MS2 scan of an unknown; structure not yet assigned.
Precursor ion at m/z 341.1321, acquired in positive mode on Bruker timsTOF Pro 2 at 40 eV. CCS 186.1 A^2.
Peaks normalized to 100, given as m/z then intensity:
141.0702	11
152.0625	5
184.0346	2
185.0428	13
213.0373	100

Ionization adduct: [M+H]+
Calculated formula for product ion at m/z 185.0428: C12H9S+
From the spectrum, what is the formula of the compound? C19H20N2O2S
Ring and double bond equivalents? 11
Annotated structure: N1(C(=O)c2cc3c(s2)-c2ccccc2CC3)CC(C(=O)NCC)C1
